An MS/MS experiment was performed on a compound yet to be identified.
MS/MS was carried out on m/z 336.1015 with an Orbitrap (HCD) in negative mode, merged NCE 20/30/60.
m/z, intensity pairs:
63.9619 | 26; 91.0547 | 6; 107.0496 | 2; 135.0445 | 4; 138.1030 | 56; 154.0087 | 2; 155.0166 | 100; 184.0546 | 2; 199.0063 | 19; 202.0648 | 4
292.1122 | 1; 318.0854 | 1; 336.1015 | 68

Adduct [M-H]- -> M = 336.1015 + 1.0073 = 337.1088 Da
Within 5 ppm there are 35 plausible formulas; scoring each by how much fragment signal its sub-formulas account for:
C10H20ClN7O2S 0.0 ppm, 99%
C9H20N7O3PS +0.5 ppm, 99%
C15H19N3O4S -2.5 ppm, 99%
Equal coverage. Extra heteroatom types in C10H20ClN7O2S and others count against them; C15H19N3O4S stands (-2.5 ppm, RDBE 8).
Diagnostic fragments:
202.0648 C7H12N3O2S-, loss of C8H6O2
199.0063 C8H7O4S-, loss of C7H11N3
155.0166 C7H7O2S-, loss of C8H11N3O2
138.1030 C7H12N3-, loss of C8H6O4S
135.0445 C8H7O2-, loss of C7H11N3O2S
91.0547 C7H7-, loss of C8H11N3O4S
63.9619 O2S-, loss of C15H18N3O2
These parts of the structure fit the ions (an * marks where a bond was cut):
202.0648 *S(=O)(=O)Nc1cc(C(C)(C)C)[nH]n1
199.0063 *S(=O)(=O)c1ccc(C)c(C(=O)O)c1
155.0166 *c1cc(S(*)(=O)=O)ccc1C
138.1030 *Nc1cc(C(C)(C)C)[nH]n1
Structure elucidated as O=S(=O)(Nc1cc(C(C)(C)C)[nH]n1)c1ccc(C)c(C(=O)O)c1; its formula is C15H19N3O4S.
